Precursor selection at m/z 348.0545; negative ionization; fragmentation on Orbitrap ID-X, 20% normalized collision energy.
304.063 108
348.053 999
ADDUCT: [M-H]-
NEUTRAL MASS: 349.0618
CANDIDATE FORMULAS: C19H12ClN3O2 (-0.1 ppm), C16H15NO6S (-0.7 ppm), C9H18ClFN3O6P (+3.4 ppm), C17H11N5O2S (-4.5 ppm); 49 CHNOPSFCl formulas within 5 ppm
FORMULA: C19H12ClN3O2
NEUTRAL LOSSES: CO2 (carbon dioxide) to 304.063
CLASS: Diazanaphthalenes / Naphthyridines
GROUPS: carboxylic acid, aniline nitrogen, benzene ring, pyridine, aryl chloride
SMILES: O=C(O)c1ccc2c(c1)nc(Nc1cccc(Cl)c1)c1ccncc12
NAME: Silmitasertib
